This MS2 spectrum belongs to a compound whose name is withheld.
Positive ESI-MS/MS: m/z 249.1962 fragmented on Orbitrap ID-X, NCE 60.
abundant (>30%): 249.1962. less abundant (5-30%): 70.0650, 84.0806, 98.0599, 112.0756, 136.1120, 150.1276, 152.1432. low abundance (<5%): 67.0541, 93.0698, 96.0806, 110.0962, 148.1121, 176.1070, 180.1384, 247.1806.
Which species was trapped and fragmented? [M+H]+
Provide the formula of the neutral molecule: C15H24N2O
Structure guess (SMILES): O=C1CCCC2C3CCCN4CCCC(CN12)C34
Identity: Sophoridine
